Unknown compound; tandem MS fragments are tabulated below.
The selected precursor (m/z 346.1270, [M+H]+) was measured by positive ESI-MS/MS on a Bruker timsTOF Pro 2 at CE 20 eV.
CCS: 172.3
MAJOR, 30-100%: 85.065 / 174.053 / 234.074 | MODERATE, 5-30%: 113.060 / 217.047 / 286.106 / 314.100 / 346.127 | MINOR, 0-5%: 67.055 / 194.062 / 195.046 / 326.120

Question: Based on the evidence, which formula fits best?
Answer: C16H18F3NO4
Question: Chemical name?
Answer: methyl 2-[(oxan-4-yl)formamido]-2-[2-(trifluoromethyl)phenyl]acetate
Question: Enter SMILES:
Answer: COC(=O)C(NC(=O)C1CCOCC1)c1ccccc1C(F)(F)F
